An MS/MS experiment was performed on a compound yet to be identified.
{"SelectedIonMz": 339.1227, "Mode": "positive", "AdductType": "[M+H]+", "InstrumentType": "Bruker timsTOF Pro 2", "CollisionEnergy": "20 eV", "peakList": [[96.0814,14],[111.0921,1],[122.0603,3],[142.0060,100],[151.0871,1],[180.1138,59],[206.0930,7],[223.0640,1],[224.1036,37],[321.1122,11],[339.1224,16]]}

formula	C15H19ClN4O3
smiles	C(c1nc(C)no1)C1(O)CCCN(C(=O)c2cc(Cl)cn2C)C1
